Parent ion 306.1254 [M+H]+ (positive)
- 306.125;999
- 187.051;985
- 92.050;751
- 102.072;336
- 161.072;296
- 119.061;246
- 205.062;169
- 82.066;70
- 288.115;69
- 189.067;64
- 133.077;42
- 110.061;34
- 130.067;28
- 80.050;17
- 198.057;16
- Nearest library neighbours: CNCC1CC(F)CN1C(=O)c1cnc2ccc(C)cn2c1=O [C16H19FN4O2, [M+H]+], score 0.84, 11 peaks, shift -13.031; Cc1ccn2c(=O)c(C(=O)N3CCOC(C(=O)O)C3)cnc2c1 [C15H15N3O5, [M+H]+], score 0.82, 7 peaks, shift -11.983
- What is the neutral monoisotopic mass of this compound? 305.1176
- Deduce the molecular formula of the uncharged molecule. C15H16FN3O3
- Fragment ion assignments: 288.115 C15H15FN3O2+, 102.072 C5H9FN+, 82.066 C5H8N+
- Inferred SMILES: Cc1ccn2c(=O)c(C(=O)N3CC(F)CC3CO)cnc2c1
- MS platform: Bruker timsTOF Pro 2
- CE: stepped 20/40/60 eV
- Collision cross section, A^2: 169.8
